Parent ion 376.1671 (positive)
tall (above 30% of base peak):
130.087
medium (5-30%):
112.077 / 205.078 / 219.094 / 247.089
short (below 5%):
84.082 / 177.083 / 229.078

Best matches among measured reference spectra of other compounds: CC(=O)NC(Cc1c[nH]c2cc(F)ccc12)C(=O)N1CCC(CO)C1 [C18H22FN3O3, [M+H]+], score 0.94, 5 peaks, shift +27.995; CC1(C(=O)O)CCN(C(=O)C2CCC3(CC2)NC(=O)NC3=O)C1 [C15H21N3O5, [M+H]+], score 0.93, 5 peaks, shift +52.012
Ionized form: [M+H]+
What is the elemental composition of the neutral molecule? C19H22FN3O4
For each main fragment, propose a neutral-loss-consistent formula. 247.089 C13H12FN2O2+; 219.094 C12H12FN2O+; 205.078 C11H10FN2O+; 177.083 C10H10FN2+; 130.087 C6H12NO2+; 112.077 C6H10NO+
What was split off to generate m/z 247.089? C6H11NO2
Substructures: carboxylic acid, amide, benzene ring, indole, piperidine, aryl fluoride
What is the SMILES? CC(=O)NC(Cc1c[nH]c2cc(F)ccc12)C(=O)N1CCCC(C(=O)O)C1
Which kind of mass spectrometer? Bruker timsTOF Pro 2
CE: 20 eV
CCS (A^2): 184.1
